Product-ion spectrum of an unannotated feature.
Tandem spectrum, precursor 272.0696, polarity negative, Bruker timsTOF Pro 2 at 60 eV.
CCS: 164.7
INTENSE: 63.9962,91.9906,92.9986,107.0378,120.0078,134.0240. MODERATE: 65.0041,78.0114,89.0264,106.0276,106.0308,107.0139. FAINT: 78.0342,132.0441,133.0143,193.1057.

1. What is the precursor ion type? [M-H]-
2. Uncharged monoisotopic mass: 273.0768
3. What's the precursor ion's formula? C12H15ClNO4-
4. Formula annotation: C12H16ClNO4
5. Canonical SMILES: CC(C)(C)CN(CC(=O)O)C(=O)c1ccc(Cl)o1
